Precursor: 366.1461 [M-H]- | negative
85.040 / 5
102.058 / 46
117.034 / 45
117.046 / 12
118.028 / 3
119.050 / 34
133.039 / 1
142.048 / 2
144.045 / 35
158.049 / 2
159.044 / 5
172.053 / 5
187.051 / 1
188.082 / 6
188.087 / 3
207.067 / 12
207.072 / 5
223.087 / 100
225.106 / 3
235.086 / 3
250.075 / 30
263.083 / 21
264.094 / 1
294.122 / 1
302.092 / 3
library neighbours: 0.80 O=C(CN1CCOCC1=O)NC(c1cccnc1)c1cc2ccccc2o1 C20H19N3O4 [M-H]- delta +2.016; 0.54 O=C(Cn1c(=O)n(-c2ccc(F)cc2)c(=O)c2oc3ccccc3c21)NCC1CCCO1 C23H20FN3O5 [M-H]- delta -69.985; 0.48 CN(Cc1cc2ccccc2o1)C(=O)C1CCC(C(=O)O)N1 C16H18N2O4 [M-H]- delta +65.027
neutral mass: 367.1532
formula: C20H21N3O4
precursor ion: C20H20N3O4-
fragments: 207.072 C14H9NO-; 117.046 C7H5N2-; 102.058 C4H8NO2-; 85.040 C3H5N2O-
smiles: O=C(CN(C)C(=O)COC)NC(c1cccnc1)c1cc2ccccc2o1
instrument: Bruker timsTOF Pro 2
collision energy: 40 eV
ccs: 192.3
